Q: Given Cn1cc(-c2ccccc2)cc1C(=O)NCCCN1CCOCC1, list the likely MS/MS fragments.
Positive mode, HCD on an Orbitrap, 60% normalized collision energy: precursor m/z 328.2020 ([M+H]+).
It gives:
100.075	3
119.085	3
128.107	2
129.070	3
156.081	10
158.096	3
171.113	6
184.076	100
241.134	3
